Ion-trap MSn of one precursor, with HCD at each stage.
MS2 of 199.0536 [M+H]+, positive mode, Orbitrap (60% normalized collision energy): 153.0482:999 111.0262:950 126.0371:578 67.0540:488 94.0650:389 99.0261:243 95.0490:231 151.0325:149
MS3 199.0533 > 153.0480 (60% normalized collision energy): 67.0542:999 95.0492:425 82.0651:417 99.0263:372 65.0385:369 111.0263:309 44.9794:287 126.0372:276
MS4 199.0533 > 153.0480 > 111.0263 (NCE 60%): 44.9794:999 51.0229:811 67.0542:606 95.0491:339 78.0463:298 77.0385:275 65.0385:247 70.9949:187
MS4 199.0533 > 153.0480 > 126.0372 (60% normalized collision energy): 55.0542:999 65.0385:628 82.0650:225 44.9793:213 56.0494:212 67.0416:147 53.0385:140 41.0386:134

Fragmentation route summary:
C8H11N2O2S+ -(CH2O2)-> C7H9N2S+ -(CH2N2)-> C6H7S+
C8H11N2O2S+ -(CH2O2)-> C7H9N2S+ -(CHN)-> C6H8NS+
Formula: C8H10N2O2S
Smiles: Nc1nc2c(s1)CCCC2C(=O)O
